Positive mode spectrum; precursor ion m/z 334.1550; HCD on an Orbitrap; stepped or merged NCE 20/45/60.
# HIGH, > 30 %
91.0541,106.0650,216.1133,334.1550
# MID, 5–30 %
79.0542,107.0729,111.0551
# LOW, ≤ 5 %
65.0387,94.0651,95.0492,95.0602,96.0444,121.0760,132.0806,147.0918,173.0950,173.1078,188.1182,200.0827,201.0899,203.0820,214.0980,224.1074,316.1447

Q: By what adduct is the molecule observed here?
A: [M+H]+
Q: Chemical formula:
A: C20H19N3O2
Q: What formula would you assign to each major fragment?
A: 216.1133 C12H14N3O+, 106.0650 C7H8N+, 91.0541 C7H7+
Q: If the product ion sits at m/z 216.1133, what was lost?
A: C8H6O
Q: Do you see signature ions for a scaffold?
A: 91.0541 = benzyl/tropylium
Q: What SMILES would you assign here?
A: Cc1ccc(Oc2ccc(N(C)C(=O)Cc3ccccc3)cc2)nn1
